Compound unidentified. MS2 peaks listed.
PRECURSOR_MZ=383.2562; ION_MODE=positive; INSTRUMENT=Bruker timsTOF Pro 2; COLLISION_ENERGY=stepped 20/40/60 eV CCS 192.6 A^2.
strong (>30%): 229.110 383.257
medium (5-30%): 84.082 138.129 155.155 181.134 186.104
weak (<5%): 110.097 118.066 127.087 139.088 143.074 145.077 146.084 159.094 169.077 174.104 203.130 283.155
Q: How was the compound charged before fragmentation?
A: [M+H]+
Q: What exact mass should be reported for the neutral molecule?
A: 382.2481
Q: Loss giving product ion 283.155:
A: C5H12N2
Q: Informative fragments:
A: 84.082 = tetrahydropyridinium (piperidine type)
Q: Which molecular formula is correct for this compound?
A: C21H30N6O
Q: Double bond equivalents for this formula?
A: 10
Q: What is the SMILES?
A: Cc1cc(C)n(-c2ccc(CNC(=O)NC3CCN(CC4CC4)CC3)cn2)n1
